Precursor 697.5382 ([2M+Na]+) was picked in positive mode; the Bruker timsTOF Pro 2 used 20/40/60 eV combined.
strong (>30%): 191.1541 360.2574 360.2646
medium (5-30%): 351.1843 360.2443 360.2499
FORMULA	C19H35N3O2
SMILES	CC1CC(CCNC(=O)N2CCCN(C3CCCC3)CC2)CCO1
